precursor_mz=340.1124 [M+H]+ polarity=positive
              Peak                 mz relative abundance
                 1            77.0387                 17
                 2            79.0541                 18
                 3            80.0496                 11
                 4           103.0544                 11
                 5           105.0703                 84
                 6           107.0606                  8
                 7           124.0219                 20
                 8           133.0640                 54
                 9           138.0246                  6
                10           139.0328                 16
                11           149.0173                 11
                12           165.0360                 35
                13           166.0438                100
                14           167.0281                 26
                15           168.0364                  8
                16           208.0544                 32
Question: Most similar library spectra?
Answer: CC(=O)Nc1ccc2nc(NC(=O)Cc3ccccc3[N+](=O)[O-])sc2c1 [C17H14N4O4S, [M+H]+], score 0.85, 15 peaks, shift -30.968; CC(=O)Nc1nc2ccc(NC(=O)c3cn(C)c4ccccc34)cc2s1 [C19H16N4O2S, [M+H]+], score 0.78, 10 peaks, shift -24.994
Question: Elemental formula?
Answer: C18H17N3O2S
Question: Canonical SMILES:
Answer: c1cc(C)ccc1CC(=O)Nc1nc2ccc(NC(C)=O)cc2s1
Question: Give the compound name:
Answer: N-(6-acetamido-1,3-benzothiazol-2-yl)-2-(4-methylphenyl)acetamide
Question: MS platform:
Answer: Bruker timsTOF Pro 2
Question: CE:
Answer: 60 eV
Question: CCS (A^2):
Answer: 185.7
